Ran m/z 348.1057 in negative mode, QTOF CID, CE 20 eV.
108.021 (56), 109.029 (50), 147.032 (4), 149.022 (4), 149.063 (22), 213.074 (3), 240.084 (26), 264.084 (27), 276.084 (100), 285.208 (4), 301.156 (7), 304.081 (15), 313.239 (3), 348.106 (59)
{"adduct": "[M-H]-", "candidate_formulas": "C18H17F2NO4 (+1.2 ppm), C13H27Cl2FNO2P (-3.1 ppm), C10H22ClF2N5O2S (-6.0 ppm), C13H24ClN5S2 (-9.1 ppm); 82 CHNOPSFCl formulas within 10 ppm", "formula": "C18H17F2NO4", "fragments": "276.084 C15H12F2NO2-; 109.029 C6H5O2-; 108.021 C6H4O2-", "smiles": "CC1Oc2ccccc2OC1C(=O)NCc1ccc(OC(F)F)cc1", "name": "N-{[4-(difluoromethoxy)phenyl]methyl}-3-methyl-2,3-dihydro-1,4-benzodioxine-2-carboxamide"}
